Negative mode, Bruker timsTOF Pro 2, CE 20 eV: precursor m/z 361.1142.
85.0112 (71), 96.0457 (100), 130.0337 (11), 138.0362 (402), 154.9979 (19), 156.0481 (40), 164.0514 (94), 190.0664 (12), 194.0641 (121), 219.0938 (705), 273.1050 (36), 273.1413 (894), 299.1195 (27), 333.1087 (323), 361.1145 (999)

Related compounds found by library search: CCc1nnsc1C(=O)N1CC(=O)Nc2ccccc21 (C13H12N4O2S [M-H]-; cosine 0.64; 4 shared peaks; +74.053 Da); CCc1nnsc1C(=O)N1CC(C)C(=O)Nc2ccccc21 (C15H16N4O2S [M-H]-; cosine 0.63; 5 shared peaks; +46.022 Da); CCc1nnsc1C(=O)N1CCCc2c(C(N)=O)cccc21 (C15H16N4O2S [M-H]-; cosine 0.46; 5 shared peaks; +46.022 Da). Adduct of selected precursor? [M-H]-. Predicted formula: C17H19FN4O2S. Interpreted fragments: 219.0938 C12H12FN2O-, 164.0514 C9H7FNO-, 138.0362 C7H5FNO-, 96.0457 C5H6NO-. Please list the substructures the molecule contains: amide, benzene ring, piperidine, aryl fluoride. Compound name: N-[1-(4-ethyl-1,2,3-thiadiazole-5-carbonyl)piperidin-4-yl]-4-fluorobenzamide. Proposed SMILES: CCc1nnsc1C(=O)N1CCC(NC(=O)c2ccc(F)cc2)CC1.
